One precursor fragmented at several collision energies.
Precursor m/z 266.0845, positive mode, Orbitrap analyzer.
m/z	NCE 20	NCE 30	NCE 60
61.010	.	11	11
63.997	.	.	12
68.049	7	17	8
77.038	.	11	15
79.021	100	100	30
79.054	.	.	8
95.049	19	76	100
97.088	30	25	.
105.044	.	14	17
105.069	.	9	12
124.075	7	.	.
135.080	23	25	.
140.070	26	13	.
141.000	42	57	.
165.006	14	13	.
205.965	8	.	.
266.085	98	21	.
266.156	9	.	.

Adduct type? [M+H-H2O]+. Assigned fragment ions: 141.000 C6H5O2S+; 140.070 C7H10NO2+; 97.088 C6H11N+; 95.049 C6H7O+; 77.038 C6H5+; 68.049 C4H6N+. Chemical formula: C13H17NO4S. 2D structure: C1CCC(CC(=O)O)CN1S(=O)(=O)c1ccccc1.
